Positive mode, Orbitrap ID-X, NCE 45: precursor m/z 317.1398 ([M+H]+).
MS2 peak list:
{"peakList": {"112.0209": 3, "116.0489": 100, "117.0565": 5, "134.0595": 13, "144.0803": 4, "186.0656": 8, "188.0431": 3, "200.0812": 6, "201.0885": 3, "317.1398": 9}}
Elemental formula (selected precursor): C19H17N4O+
Which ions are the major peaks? 201.0885 C11H11N3O+, 200.0812 C11H10N3O+, 186.0656 C10H8N3O+, 117.0565 C8H7N+, 116.0489 C8H6N+
m/z 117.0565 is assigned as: C8H7N+
Proposed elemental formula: C19H16N4O
Annotation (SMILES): N#Cc1ccccc1Cn1nc(C2CC2)n(-c2ccccc2)c1=O
